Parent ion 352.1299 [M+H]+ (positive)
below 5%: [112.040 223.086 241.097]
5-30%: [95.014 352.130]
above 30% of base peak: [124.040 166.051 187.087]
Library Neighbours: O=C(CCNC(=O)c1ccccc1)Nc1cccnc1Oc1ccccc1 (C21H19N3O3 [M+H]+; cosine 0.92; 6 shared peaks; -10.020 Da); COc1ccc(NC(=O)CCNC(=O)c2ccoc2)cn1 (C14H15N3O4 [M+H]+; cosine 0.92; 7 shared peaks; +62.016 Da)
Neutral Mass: 351.1219
Candidate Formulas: C14H20F3N3O2S (-0.6 ppm), C19H17N3O4 (+2.0 ppm), C16H21ClF3NO2 (+3.8 ppm), C11H21N5O6S (+3.9 ppm), C11H24F2NO7P (-9.2 ppm); 76 CHNOPSFCl formulas within 10 ppm
Formula: C19H17N3O4
Smiles: O=C(CCNC(=O)c1ccco1)Nc1cccnc1Oc1ccccc1
Name: 3-[(furan-2-yl)formamido]-N-(2-phenoxypyridin-3-yl)propanamide
Instrument: Bruker timsTOF Pro 2
Collision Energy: 20 eV
Ccs: 183.3
